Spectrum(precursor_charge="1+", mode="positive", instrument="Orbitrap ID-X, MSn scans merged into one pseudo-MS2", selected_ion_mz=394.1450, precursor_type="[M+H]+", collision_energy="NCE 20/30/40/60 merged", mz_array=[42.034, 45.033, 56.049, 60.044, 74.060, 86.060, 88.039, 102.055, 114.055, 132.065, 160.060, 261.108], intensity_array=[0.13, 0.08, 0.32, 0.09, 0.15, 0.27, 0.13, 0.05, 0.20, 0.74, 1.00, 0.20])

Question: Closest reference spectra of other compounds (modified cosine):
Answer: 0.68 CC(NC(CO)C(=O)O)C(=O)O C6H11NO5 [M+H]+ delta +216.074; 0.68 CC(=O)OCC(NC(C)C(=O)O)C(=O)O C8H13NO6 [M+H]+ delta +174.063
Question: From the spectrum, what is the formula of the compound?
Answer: C14H23N3O10
Question: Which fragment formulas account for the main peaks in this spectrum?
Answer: 160.060 C6H10NO4+; 132.065 C5H10NO3+; 114.055 C5H8NO2+; 86.060 C4H8NO+; 56.049 C3H6N+
Question: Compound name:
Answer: Pentetic acid
Question: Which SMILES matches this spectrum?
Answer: C(C(=O)O)N(CCN(CCN(CC(=O)O)CC(=O)O)CC(=O)O)CC(=O)O
